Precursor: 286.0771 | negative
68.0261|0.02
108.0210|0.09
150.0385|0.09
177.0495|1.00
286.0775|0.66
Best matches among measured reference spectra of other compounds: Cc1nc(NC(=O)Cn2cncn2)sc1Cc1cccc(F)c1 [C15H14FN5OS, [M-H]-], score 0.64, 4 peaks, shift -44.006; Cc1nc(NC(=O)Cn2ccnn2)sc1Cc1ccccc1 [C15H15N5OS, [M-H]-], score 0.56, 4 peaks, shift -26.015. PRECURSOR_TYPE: [M-H]-. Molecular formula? C13H13N5OS. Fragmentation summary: 177.0495 C9H9N2S-, 150.0385 C8H8NS-, 108.0210 C4H2N3O-. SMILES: Cc1cc(C)c2nc(NC(=O)Cn3cncn3)sc2c1. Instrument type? Bruker timsTOF Pro 2. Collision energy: stepped 20/40/60 eV. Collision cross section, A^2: 167.8.
